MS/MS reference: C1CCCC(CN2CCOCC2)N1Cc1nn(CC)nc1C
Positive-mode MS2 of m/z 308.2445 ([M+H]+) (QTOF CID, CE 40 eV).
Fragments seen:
96.0560 [8.9]
124.0874 [100.0]
221.1769 [17.8]
CCS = 171.1
